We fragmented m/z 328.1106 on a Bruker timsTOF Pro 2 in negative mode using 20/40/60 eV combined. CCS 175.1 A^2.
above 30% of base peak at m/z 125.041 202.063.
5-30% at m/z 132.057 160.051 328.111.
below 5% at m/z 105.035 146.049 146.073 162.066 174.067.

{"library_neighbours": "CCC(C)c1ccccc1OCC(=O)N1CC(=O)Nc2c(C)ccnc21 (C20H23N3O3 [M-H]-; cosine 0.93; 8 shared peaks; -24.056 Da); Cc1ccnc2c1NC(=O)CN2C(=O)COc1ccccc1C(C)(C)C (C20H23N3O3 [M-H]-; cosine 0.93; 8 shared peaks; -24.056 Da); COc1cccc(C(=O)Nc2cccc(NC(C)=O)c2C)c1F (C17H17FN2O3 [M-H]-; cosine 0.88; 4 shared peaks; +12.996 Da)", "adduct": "[M-H]-", "candidate_formulas": "C17H16FN3O3 (+0.9 ppm), C20H15N3O2 (+4.4 ppm), C17H16F5N (-7.3 ppm), C12H22F3N3S2 (-8.7 ppm); 55 CHNOPSFCl formulas within 10 ppm", "formula": "C17H16FN3O3", "fragments": "202.063 C10H8N3O2-, 160.051 C8H6N3O-, 146.049 C8H6N2O-, 132.057 C7H6N3-, 125.041 C7H6FO-", "groups": "amide; lactam; benzene ring; pyridine; aryl fluoride", "smiles": "Cc1ccc(F)c(OCC(=O)N2CC(=O)Nc3c(C)ccnc32)c1"}
